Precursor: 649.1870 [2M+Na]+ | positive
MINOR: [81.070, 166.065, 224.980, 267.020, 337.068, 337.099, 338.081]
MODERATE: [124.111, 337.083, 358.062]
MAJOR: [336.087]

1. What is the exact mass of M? 313.0984
2. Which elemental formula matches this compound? C14H19NO5S
3. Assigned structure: Cc1oc(C)c(S(=O)(=O)N2CC3CCCC3C2)c1C(=O)O
4. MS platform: Bruker timsTOF Pro 2
5. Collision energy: 60 eV
6. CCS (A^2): 243.6
